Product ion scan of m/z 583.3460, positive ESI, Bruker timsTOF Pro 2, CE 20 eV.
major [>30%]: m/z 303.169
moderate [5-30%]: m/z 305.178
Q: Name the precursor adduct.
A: [2M+Na]+
Q: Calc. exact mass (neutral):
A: 280.1787
Q: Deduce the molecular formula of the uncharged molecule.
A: C15H24N2O3
Q: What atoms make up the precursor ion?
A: C30H48N4NaO6+
